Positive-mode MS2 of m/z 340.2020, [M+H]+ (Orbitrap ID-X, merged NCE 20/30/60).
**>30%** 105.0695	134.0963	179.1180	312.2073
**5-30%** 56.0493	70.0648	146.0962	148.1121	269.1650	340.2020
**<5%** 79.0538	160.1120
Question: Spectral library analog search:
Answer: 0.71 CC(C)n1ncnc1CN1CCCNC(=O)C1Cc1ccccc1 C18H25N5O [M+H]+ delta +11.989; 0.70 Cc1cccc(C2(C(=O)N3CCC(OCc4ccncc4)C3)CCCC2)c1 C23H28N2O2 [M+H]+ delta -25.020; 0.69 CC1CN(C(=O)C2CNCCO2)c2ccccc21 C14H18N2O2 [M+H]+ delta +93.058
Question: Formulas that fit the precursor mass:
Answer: C20H25N3O2 (+0.1 ppm), C12H27ClFN7O (-0.7 ppm), C17H29ClF3N (+1.9 ppm), C18H30NO3P (-4.7 ppm); 14 CHNOPSFCl formulas within 5 ppm
Question: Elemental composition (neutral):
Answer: C20H25N3O2
Question: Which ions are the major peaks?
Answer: 312.2073 C19H26N3O+, 269.1650 C17H21N2O+, 179.1180 C10H15N2O+, 148.1121 C10H14N+, 146.0962 C10H12N+, 134.0963 C9H12N+, 105.0695 C8H9+, 56.0493 C3H6N+
Question: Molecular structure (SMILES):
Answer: O=C1NCCCN(Cc2noc3c2CCCC3)C1Cc1ccccc1
